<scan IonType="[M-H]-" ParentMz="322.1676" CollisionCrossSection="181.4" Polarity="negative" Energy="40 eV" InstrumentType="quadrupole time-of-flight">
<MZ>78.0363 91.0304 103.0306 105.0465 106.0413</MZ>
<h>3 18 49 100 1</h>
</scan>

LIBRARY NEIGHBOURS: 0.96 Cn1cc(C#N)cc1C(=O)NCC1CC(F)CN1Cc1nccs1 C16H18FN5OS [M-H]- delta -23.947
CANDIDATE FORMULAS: C18H21N5O (+0.8 ppm), C14H26FNO6 (+1.4 ppm), C16H26N3O2P (-4.3 ppm), C15H27F2NO2S (+5.6 ppm), C12H26ClN5O3 (+7.6 ppm); 23 CHNOPSFCl formulas within 10 ppm
FORMULA: C18H21N5O
SMILES: c1cncc(C2C(CNC(=O)c3cc(C#N)cn3C)CCN2C)c1
